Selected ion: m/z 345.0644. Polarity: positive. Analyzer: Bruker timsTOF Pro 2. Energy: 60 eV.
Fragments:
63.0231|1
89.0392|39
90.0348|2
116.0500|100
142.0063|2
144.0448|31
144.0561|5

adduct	[M+H]+
formula	C17H13ClN2O4
fragments	144.0448 C9H6NO+, 116.0500 C8H6N+, 89.0392 C7H5+
groups	carboxylic acid, amide, nitrile, benzene ring, aryl chloride
smiles	N#CCc1ccc(C(=O)Nc2ccc(OCC(=O)O)c(Cl)c2)cc1
